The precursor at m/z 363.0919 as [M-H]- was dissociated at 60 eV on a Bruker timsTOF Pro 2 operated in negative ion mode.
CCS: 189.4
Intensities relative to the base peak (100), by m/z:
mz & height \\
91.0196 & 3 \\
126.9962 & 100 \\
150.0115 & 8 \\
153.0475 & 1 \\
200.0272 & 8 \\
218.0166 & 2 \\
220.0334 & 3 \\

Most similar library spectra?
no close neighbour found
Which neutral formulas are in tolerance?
C18H18ClFN2O3 (+0.5 ppm), C17H23Cl2FO3 (-4.5 ppm), C17H21N2O3PS (-5.1 ppm), C14H13F5N4O2 (+9.1 ppm), C12H10F2N10O2 (+9.8 ppm); 127 CHNOPSFCl formulas within 10 ppm
Determine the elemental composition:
C18H18ClFN2O3
Give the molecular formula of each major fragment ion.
126.9962 C6H4ClO-
Top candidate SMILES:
CC(C)C(Oc1ccc(Cl)cc1)C(=O)Nc1ccc(F)c(C(N)=O)c1
